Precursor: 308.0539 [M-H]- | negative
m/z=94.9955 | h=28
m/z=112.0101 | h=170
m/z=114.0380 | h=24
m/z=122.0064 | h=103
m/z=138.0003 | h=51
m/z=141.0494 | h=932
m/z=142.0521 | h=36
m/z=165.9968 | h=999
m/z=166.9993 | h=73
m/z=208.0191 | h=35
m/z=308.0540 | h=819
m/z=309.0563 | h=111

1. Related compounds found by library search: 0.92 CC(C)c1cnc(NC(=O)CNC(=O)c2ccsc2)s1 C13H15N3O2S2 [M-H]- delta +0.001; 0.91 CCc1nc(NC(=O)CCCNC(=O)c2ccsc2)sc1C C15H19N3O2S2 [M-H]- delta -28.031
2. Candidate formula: C13H15N3O2S2
3. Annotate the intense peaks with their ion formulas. 165.9968 C7H4NO2S-, 141.0494 C6H9N2S-, 112.0101 C4H4N2S-
4. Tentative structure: CCc1nc(NC(=O)CNC(=O)c2ccsc2)sc1C
5. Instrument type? Bruker timsTOF Pro 2
6. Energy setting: stepped 20/40/60 eV
7. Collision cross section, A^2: 175.8
